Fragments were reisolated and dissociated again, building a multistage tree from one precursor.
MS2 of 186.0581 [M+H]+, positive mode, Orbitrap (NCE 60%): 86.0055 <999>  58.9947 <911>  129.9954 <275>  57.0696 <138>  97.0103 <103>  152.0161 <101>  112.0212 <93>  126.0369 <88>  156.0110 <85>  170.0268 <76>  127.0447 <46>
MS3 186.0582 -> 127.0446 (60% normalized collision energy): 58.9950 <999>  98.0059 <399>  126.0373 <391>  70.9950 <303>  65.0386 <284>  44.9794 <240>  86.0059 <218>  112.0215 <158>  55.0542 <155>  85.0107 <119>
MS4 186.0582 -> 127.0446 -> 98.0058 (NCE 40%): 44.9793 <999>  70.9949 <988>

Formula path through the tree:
C8H12NO2S+ -(C2H3O2)-> C6H9NS+ -(C2H5)-> C4H4NS+
{"formula": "C8H11NO2S", "smiles": "CC(C)(C)c1ncsc1C(=O)O"}
